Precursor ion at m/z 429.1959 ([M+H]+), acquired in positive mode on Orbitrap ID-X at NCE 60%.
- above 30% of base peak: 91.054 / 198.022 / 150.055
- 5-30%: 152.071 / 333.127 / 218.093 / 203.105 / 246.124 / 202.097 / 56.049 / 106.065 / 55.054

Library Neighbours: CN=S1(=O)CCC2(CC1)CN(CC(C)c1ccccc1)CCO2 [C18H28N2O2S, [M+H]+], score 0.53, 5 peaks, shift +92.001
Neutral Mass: 428.1882
Formula: C22H28N4O3S
Rdbe: 11
Smiles: CCN(Cc1ccccc1)S(=O)(=O)c1c(C)c(-c2nnc(C3CCC3)o2)n(C)c1C
